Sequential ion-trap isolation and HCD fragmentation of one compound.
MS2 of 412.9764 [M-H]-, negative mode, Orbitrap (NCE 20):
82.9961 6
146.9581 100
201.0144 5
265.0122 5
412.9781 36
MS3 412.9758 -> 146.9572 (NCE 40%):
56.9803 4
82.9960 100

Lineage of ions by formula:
C15H13N2O4S4- -(C11H10N2O2S2)-> C4H3O2S2-
Formula: C15H14N2O4S4
Smiles: Cc1cccc(NS(=O)(=O)c2cccs2)c1NS(=O)(=O)c1cccs1
Name: N-{2-methyl-6-[(2-thienylsulfonyl)amino]phenyl}-2-thiophenesulfonamide
